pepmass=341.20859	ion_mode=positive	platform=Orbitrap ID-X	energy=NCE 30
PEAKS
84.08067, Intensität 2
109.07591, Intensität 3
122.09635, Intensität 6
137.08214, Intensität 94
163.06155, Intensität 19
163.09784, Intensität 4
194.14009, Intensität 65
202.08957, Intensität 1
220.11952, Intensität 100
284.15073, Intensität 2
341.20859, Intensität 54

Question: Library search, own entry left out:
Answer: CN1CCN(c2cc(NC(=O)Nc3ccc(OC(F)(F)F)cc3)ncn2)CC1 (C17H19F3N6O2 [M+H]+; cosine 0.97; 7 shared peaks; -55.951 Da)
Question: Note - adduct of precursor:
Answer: [M+H]+
Question: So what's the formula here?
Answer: C18H24N6O
Question: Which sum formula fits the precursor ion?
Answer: C18H25N6O+
Question: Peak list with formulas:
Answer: 220.11952 C10H14N5O+, 194.14009 C9H16N5+, 163.06155 C7H7N4O+, 137.08214 C6H9N4+, 122.09635 C8H12N+
Question: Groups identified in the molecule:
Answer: tertiary amine, urea, benzene ring, piperazine, pyrimidine
Question: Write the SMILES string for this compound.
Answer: CCc1ccccc1NC(=O)Nc1cc(N2CCN(C)CC2)ncn1
